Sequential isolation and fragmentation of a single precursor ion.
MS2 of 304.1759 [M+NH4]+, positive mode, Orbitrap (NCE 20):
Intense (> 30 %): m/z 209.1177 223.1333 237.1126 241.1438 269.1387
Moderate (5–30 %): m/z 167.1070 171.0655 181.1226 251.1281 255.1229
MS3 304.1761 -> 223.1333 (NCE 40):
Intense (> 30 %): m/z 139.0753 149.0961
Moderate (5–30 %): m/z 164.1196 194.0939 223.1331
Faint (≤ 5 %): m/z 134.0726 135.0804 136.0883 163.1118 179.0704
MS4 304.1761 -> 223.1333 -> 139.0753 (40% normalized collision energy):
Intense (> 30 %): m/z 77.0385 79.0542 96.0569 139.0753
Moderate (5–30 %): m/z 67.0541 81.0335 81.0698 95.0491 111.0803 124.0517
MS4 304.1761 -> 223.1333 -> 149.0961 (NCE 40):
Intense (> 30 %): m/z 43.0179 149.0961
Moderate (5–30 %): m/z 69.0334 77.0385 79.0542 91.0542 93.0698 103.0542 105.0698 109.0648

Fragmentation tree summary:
C14H26NO6+ -(CH7NO3)-> C13H19O3+ -(C5H8O)-> C8H11O2+
C14H26NO6+ -(CH7NO3)-> C13H19O3+ -(C3H6O2)-> C10H13O+
1. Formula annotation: C14H22O6
2. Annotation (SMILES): CCC(C)(C(=O)CC1C(=O)OC(C)(O)C1C)C(=O)OC
3. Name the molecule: methyl 2-ethyl-4-[(3R,4R,5S)-5-hydroxy-4,5-dimethyl-2-oxooxolan-3-yl]-2-methyl-3-oxobutanoate
